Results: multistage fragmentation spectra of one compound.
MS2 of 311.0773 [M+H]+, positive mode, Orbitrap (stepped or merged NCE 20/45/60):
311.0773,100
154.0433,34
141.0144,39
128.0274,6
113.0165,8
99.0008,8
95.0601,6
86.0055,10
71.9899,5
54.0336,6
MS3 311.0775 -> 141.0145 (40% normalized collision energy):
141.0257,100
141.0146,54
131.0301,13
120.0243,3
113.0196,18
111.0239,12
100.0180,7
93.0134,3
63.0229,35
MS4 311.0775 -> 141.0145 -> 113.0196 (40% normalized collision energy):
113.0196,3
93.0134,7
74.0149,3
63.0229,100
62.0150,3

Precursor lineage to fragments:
C13H13F2N4OS+ -(C6H10N4S)-> C7H3F2O+ -(CO)-> C6H3F2+
What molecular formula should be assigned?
C13H12F2N4OS
Structural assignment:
Cc1nnc(N2CC(NC(=O)c3c(F)cccc3F)C2)s1
